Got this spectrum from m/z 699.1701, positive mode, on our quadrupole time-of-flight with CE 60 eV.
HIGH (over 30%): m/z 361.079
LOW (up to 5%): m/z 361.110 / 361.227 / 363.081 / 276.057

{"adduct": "[2M+Na]+", "formula": "C16H16F2N2O2S"}
